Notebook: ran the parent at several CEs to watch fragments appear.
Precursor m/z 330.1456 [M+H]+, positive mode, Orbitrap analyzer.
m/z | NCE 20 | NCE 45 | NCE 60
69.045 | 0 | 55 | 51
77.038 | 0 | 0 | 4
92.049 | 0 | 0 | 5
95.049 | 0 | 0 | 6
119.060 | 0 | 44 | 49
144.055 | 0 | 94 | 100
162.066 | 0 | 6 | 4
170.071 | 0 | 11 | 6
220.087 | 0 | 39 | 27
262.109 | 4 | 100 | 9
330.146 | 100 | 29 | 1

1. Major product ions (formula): 262.109 C15H12N5+, 69.045 C3H5N2+
2. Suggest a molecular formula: C18H15N7
3. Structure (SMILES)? c1ccc(Nc2nc(Nc3ccccc3)nc(-n3cccn3)n2)cc1
